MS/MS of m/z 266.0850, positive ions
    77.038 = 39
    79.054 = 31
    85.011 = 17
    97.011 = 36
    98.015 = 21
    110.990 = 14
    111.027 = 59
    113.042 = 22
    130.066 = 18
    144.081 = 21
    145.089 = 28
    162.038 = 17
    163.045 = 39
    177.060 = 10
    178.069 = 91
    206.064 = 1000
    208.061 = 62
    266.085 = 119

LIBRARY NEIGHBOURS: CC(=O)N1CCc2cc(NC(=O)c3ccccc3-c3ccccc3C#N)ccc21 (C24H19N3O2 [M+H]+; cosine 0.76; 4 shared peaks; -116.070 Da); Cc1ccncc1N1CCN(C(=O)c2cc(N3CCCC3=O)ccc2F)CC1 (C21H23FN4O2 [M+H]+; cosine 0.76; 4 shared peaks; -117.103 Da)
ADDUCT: [M+H]+
FORMULA: C13H15NO3S
FRAGMENTS: 206.064 C11H12NOS+, 178.069 C10H12NS+, 163.045 C9H9NS+
RDBE: 7
SMILES: COC(=O)C(C)(C)c1nc(-c2ccco2)sc1C
INSTRUMENT: Bruker timsTOF Pro 2
COLLISION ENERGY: 20/40/60 eV combined
CCS: 155.1
